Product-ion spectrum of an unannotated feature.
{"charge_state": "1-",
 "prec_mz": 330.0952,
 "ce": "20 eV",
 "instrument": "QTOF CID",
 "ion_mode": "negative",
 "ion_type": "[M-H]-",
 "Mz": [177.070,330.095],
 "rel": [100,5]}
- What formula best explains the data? C13H21N3O3S2
- What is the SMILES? NS(=O)(=O)CC1CCN(C(=O)NCCc2cccs2)CC1
